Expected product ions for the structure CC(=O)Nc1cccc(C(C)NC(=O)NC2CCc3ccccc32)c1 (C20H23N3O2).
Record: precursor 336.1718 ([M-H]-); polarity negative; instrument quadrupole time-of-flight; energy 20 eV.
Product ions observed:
strong [>30%]: m/z 203.0828, 294.1607, 336.1725
medium [5-30%]: m/z 160.0761, 177.1038
weak [<5%]: m/z 130.0664, 135.0932, 161.0695
